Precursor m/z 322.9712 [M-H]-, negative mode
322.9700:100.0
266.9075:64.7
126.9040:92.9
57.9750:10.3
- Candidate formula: C9H13IN2OS
- Which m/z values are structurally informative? 126.9040 = iodide
- Functional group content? thioether; pyrimidine
- Compound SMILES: C(CC)CSc1nc(=O)c(I)c(C)[nH]1
- Instrument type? Orbitrap ID-X
- CE: 20% (normalized)
